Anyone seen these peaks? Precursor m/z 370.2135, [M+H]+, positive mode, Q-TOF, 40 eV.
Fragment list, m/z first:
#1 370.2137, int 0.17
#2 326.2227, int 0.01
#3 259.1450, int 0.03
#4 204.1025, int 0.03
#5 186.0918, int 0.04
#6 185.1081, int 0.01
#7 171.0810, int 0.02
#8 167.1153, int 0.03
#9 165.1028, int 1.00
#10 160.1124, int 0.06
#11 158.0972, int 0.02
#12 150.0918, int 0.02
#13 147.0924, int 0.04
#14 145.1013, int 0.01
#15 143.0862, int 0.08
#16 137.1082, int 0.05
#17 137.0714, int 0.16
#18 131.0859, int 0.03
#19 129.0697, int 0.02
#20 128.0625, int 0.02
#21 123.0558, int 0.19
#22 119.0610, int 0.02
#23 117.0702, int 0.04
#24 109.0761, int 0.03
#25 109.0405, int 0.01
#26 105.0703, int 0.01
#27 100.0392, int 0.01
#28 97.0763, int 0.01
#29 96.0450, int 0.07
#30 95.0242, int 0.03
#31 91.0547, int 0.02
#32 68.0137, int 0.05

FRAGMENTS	165.1028 C9H13N2O+; 137.0714 C7H9N2O+; 123.0558 C6H7N2O+
FORMULA	C21H27N3O3
RDBE	10
GROUPS	carboxylic acid; amide; benzene ring; piperidine; pyrazole
SMILES	CCn1cc(C(=O)N2CCC(C(=O)O)(c3ccccc3)CC2)c(C(C)C)n1
